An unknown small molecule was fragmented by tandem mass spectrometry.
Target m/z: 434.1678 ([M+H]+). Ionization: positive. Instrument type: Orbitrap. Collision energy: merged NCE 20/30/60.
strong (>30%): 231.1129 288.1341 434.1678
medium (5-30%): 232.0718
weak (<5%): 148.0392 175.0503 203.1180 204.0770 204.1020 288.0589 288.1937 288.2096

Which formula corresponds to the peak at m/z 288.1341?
C15H18N3O3+
Which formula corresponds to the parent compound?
C22H22F3N3O3
Tentative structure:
Cn1c2c(c(=O)n(C)c1=O)C(c1ccc(C(F)(F)F)cc1)C1=C(CC(C)(C)CC1=O)N2
